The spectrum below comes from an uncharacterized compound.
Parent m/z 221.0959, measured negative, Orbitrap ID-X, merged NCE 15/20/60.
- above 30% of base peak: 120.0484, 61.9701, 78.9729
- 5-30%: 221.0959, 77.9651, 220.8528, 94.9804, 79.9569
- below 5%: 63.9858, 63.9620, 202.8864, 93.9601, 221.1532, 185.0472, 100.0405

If [M-H]- is correct, the neutral compound is 221.0959 + 1.0073 = 222.1032 Da.
Mass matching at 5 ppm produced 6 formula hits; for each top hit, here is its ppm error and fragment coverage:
C11H14F4 +0.1 ppm, 0%
C9H11FN6 +1.1 ppm, 0%
C8H18N2O3S -2.9 ppm, 98%
C10H19ClO3 +4.1 ppm, 0%
C9H19O4P +4.9 ppm, 0%
m/z 120.0484 cannot arise from C11H14F4, but from C8H18N2O3S it is readily C4H10NOS-.
The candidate C8H18N2O3S wins on explained fragment intensity; error -2.9 ppm, RDBE 1.
Main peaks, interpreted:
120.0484 C4H10NOS-, loss of C4H7NO2
79.9569 O3S-, loss of C8H17N2
63.9858 H2NOS-, loss of C8H15NO2
61.9701 NOS-, loss of C8H17NO2
Taken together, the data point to CCCCS(=N)(=O)CCC(N)C(=O)O (C8H18N2O3S).
